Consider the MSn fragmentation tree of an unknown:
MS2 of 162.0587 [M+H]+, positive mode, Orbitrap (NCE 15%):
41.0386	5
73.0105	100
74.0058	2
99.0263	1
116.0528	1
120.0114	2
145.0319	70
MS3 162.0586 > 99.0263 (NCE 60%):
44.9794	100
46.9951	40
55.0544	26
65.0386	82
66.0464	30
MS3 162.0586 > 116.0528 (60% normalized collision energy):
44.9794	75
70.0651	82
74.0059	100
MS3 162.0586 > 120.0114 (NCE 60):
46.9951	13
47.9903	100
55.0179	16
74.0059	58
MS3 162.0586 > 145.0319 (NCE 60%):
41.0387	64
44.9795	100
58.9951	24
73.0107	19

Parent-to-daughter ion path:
C6H12NO2S+ -(CH5NO2)-> C5H7S+
C6H12NO2S+ -(CH2O2)-> C5H10NS+
C6H12NO2S+ -(C3H6)-> C3H6NO2S+
C6H12NO2S+ -(H3N)-> C6H9O2S+
- Deduce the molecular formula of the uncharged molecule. C6H11NO2S
- What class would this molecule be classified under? Organic acids and derivatives > Carboxylic acids and derivatives > Amino acids, peptides, and analogues
- Connectivity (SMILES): C=CCSCC(N)C(=O)O
- What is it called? S-allyl-L-cysteine
- Which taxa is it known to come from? Allium sativum, Allium tuberosum
